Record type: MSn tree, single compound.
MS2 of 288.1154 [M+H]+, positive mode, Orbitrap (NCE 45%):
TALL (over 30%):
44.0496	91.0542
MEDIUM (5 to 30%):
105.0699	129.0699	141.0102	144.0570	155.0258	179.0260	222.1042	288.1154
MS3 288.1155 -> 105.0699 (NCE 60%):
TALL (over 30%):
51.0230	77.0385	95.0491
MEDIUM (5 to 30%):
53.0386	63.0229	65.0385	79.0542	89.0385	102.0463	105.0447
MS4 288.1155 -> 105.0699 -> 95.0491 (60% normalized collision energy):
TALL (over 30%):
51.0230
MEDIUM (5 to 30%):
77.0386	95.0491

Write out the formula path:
C17H19ClNO+ -(C9H10ClNO)-> C8H9+
FORMULA	C17H18ClNO
SMILES	CN1CCc2cc(Cl)c(O)cc2C(c2ccccc2)C1
NAME	UNII-UGT5535REQ
